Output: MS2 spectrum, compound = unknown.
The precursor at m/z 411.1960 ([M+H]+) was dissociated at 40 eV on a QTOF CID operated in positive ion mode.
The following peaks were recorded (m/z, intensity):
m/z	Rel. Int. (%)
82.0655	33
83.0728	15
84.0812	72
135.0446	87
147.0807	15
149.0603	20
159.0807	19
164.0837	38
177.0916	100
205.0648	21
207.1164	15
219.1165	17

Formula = C20H30N2O5S
Smiles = CCCS(=O)(=O)NC1CCN(C(=O)COc2cccc3c2OC(C)(C)C3)CC1
Name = N-(1-{2-[(2,2-dimethyl-2,3-dihydro-1-benzofuran-7-yl)oxy]acetyl}piperidin-4-yl)propane-1-sulfonamide
